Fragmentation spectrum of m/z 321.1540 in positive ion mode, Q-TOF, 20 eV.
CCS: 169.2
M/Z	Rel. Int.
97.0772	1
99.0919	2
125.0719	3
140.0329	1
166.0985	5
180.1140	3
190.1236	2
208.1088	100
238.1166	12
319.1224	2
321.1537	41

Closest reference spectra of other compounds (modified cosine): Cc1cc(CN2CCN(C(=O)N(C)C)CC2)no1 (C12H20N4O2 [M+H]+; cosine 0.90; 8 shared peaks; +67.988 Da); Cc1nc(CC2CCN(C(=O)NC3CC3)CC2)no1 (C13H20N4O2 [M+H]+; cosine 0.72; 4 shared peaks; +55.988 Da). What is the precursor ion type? [M+H]+. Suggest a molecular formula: C13H19F3N4O2. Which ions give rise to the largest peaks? 238.1166 C9H15F3N3O+; 208.1088 C10H14N3O2+. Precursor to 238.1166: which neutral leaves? C4H5NO. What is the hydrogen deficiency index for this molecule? 5. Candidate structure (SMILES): Cc1cc(CN2CCN(C(=O)N(C)CC(F)(F)F)CC2)no1.
